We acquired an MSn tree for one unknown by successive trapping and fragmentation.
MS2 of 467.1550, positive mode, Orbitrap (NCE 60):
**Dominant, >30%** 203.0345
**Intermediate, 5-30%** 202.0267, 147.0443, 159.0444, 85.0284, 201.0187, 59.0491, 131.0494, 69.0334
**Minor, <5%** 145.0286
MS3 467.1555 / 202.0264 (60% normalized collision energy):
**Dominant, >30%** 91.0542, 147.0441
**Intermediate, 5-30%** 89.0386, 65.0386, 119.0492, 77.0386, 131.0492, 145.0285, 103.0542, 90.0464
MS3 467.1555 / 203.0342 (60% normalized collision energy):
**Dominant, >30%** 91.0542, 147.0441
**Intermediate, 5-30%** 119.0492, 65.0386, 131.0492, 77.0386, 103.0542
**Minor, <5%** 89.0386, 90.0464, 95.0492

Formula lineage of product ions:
C22H27O11+, minus C11H21O7 gives C11H6O4+
C22H27O11+, minus C11H20O7 gives C11H7O4+
Which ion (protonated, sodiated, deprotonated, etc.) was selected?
[M+H]+
Empirical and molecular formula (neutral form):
C22H26O11
Give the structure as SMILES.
c12ccc(=O)oc1cc1occc1c2OCC(O)C(C)(C)OC1OC(CO)C(O)C(O)C1O
